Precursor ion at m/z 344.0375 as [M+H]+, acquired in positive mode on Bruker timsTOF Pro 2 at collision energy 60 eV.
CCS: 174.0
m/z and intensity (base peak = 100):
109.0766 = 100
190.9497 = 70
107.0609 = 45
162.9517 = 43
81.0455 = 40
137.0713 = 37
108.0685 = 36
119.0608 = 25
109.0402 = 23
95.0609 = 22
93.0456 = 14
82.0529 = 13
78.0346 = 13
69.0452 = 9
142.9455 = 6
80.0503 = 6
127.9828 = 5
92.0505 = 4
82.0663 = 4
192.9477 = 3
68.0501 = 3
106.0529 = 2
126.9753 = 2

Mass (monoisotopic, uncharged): 343.0291
Candidate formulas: C13H15ClN3O2PS (-2.6 ppm), C14H12Cl2FN3O2 (+3.4 ppm), C10H10N5O7P (-4.5 ppm); 110 CHNOPSFCl formulas within 10 ppm
Determine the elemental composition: C14H12Cl2FN3O2
Seeing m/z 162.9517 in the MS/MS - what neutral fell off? C8H11N3O2
Assigned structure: O=C(NC1(c2ncc[nH]2)CCOC1)c1cc(F)c(Cl)cc1Cl
